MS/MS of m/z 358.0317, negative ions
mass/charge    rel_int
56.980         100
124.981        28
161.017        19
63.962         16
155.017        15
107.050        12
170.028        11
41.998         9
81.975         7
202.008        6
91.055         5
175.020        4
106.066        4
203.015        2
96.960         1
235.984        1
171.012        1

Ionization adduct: [M-H]-. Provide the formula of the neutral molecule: C16H13N3O3S2. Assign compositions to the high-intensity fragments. 170.028 C7H8NO2S-, 161.017 C8H5N2S-, 155.017 C7H7O2S-, 124.981 C4HN2OS-, 63.962 O2S-. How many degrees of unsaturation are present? 12. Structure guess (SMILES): Cc1ccc(S(=O)(=O)NC(=O)c2csc(-c3ccccn3)n2)cc1. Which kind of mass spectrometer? Orbitrap ID-X. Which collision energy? NCE 60%.
